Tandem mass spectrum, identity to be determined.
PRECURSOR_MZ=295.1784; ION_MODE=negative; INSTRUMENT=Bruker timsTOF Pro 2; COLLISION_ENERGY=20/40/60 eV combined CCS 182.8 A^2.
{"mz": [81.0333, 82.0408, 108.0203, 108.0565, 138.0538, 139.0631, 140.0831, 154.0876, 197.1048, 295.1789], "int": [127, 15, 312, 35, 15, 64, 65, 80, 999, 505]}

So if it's [M-H]-, the molecule itself is 295.1784 + 1.0073 = 296.1857 Da.
Mass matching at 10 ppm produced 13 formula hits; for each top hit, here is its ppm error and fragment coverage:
C12H29N2O4P -2.8 ppm, 87%
C14H24N4O3 +2.8 ppm, 100%
C13H29ClN2O3 -3.4 ppm, 80%
C12H26F2N4S +3.6 ppm, 67%
C13H28O7 +7.3 ppm, 63%
Assigned: C14H24N4O3; ppm error +2.8; rings + double bonds 5.
Assign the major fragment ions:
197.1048 C8H13N4O2-, loss of C6H10O
154.0876 C8H12NO2-, loss of C6H11N3O
140.0831 C6H10N3O-, loss of C8H13NO2
108.0203 C4H2N3O-, loss of C10H21NO2
81.0333 C5H5O-, loss of C9H18N4O2
Annotated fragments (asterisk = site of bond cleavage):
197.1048 *NCC(=O)Nc1ccn(CCOC)n1
154.0876 *C(=O)CNC(=O)CC(C)(C)C
140.0831 *Nc1ccn(CCOC)n1
108.0203 *C(=O)Nc1ccn(*)n1
Annotation: COCCn1ccc(NC(=O)CNC(=O)CC(C)(C)C)n1, C14H24N4O3
